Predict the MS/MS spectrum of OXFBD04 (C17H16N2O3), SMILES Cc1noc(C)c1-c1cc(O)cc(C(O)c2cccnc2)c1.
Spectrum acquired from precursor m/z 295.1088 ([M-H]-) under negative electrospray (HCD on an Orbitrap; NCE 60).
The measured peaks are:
- big peaks [over 30%]: 131.0373 145.0530 [C9H7NO-] 173.0478 [C10H7NO2-]
- mid-size peaks [5 to 30%]: 119.0501 144.0450 [C9H6NO-] 146.0609 [C9H8NO-] 158.0246 172.0401 [C10H6NO2-] 174.0554 [C10H8NO2-] 187.0633 [C11H9NO2-] 205.0769 207.0923 219.0555 [C14H7N2O-] 233.0714 [C15H9N2O-] 235.0869 [C15H11N2O-] 249.1026 [C16H13N2O-]
